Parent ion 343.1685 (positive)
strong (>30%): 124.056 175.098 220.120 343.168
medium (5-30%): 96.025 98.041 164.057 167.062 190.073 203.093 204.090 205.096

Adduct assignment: [M+H]+. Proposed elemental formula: C17H19FN6O. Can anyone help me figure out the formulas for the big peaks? 220.120 C10H14N5O+, 205.096 C9H11N5O+, 190.073 C8H8N5O+, 167.062 C8H8FN2O+, 124.056 C7H7FN+. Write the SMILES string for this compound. CC(NC(=O)c1cc(C(C)(C)C)n2ncnc2n1)c1cncc(F)c1. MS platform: Bruker timsTOF Pro 2. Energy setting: 20/40/60 eV combined. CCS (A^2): 193.8.
